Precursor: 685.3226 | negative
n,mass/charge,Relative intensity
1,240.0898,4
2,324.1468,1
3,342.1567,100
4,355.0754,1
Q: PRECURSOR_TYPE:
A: [2M-H]-
Q: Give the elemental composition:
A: C17H21N5O3
Q: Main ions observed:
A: 342.1567 C17H20N5O3-; 240.0898 C12H10N5O-
Q: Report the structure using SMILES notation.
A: COCCC(C)(O)CNc1nc2c(cnn2-c2ccccc2)c(=O)[nH]1
Q: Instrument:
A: Bruker timsTOF Pro 2
Q: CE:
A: 40 eV
Q: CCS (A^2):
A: 270.2
